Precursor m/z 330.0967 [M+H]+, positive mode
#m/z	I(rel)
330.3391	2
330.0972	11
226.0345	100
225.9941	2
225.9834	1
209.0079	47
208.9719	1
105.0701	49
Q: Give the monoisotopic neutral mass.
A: 329.0886
Q: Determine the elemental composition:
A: C18H16FNO2S
Q: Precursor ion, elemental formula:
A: C18H17FNO2S+
Q: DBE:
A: 11
Q: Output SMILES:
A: COc1c(C(=O)NC(C)c2ccccc2)sc2cccc(F)c12
Q: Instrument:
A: Orbitrap ID-X
Q: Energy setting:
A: NCE 20
